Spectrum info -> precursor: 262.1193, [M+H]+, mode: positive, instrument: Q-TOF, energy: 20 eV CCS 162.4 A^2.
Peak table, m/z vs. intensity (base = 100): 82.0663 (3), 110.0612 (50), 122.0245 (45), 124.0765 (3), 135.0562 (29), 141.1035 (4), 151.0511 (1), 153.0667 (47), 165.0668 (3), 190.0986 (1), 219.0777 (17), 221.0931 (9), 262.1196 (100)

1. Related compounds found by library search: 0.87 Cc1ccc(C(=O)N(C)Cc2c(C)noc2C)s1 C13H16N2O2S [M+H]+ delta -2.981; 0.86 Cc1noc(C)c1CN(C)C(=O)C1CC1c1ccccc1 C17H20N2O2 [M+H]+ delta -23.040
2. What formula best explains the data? C13H15N3O3
3. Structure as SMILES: Cc1noc(C)c1CN(C)C(=O)c1ccc(O)nc1
